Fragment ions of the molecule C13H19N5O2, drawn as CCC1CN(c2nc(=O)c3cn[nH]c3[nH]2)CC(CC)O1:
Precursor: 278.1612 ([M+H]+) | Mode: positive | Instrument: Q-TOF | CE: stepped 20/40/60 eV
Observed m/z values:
s (above 30% of base peak):
135.031 [C5H3N4O+]; 278.162 [C13H20N5O2+]
m (5-30%):
122.035; 136.051; 152.057 [C5H6N5O+]; 164.057 [C6H6N5O+]; 164.082; 189.078 [C9H9N4O+]; 190.077; 206.105 [C9H12N5O+]; 260.151 [C13H18N5O+]
w (below 5%):
79.029; 110.035; 119.036 [C5H3N4+]; 120.056; 136.015; 137.047 [C5H5N4O+]; 162.067; 176.057 [C7H6N5O+]; 218.104 [C10H12N5O+]
CCS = 168.2
